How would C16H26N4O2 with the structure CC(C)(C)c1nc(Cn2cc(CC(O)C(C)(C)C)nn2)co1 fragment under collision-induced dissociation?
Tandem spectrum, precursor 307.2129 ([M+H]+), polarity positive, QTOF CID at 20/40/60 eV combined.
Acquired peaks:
|m/z|Int.|ion|
|:---|:---|:---|
|307.2132|78|C16H27N4O2+|
|289.2033|26|C16H25N4O+|
|138.0923|100|C8H12NO+|
|110.0971|5|C7H12N+|
|96.0456|3||
|82.0297|11|C4H4NO+|
CCS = 182.4
